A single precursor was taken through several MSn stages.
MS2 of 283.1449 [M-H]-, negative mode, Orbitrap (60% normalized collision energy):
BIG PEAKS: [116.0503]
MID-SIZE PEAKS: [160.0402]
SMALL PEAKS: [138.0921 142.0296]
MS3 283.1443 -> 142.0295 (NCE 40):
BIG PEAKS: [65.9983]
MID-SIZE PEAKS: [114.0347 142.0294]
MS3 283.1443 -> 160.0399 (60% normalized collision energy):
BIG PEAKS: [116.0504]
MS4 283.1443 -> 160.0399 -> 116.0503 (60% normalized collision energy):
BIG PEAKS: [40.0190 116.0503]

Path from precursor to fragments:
C17H19N2O2- -(C8H15NO)-> C9H4NO-
C17H19N2O2- -(C8H13N)-> C9H6NO2- -(CO2)-> C8H6N-
So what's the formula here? C17H20N2O2
Please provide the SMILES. c1(C(=O)OC2CC3CCC(C2)N3C)c[nH]c2ccccc12
Exam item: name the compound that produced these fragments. tropisetron
